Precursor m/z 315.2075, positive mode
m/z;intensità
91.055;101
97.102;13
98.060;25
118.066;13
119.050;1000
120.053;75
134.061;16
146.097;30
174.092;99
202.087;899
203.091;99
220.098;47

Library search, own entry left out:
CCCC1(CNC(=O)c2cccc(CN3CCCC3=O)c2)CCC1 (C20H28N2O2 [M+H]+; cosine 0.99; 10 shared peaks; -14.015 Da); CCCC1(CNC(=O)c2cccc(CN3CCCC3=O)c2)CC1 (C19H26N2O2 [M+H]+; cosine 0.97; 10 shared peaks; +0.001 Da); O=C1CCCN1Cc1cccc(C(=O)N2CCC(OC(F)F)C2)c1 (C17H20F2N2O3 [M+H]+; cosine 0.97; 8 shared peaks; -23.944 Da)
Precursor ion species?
[M+H]+
Neutral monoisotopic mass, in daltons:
314.1994
Suggest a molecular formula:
C19H26N2O2
Which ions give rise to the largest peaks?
202.087 C12H12NO2+, 174.092 C11H12NO+, 146.097 C10H12N+, 119.050 C8H7O+, 91.055 C7H7+
So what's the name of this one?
3-[(2-oxopyrrolidin-1-yl)methyl]-N-{[1-(propan-2-yl)cyclopropyl]methyl}benzamide
Structural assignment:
CC(C)C1(CNC(=O)c2cccc(CN3CCCC3=O)c2)CC1
MS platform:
Bruker timsTOF Pro 2
Energy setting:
40 eV
Collision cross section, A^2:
179.6
